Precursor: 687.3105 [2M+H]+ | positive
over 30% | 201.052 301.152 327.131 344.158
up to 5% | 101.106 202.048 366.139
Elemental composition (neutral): C16H20F3N3O2
Give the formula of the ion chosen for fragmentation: C32H41F6N6O4+
Q: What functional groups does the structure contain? amide; urea; benzene ring; trifluoromethyl
Any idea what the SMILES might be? NC(=O)N1CCCN(C(=O)c2ccc(CCC(F)(F)F)cc2)CC1
Instrument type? Bruker timsTOF Pro 2
Energy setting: 40 eV
Collision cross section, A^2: 245.8
